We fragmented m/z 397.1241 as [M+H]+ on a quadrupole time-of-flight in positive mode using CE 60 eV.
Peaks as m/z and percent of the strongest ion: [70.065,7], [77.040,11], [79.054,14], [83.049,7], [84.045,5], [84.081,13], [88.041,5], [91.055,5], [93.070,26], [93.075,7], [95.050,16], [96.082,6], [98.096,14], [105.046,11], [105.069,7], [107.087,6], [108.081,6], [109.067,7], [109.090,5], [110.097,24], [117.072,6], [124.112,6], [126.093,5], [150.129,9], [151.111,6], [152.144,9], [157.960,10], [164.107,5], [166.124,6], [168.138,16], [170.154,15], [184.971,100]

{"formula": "C17H25BrN4O2", "groups": "urea; piperidine; pyrimidine; aryl bromide", "name": "N-[1-(5-bromopyrimidin-2-yl)ethyl]-3-(oxan-2-yl)piperidine-1-carboxamide", "smiles": "C1CC(C2CCCCO2)CN(C(=O)NC(C)c2ncc(Br)cn2)C1"}
